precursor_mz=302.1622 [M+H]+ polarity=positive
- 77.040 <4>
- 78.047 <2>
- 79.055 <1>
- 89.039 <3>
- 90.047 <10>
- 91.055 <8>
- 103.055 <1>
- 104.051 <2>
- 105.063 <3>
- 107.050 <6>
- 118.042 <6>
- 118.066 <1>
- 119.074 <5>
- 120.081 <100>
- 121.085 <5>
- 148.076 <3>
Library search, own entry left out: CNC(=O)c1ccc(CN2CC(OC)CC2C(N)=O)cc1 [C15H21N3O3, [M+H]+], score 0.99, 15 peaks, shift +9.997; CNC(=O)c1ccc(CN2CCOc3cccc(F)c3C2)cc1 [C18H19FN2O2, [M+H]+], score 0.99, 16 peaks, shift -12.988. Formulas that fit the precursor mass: C7H21ClFN9O (+2.5 ppm), C15H19N5O2 (+3.5 ppm), C9H21F2N5O4 (-4.1 ppm), C11H25ClFN3O3 (-6.4 ppm), C12H23N5O2S (-7.7 ppm); 22 CHNOPSFCl formulas within 10 ppm. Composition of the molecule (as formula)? C15H19N5O2. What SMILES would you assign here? CNC(=O)c1ccc(CN2CCOCC2c2nc[nH]n2)cc1. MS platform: Bruker timsTOF Pro 2. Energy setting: 60 eV. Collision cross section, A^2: 174.6.
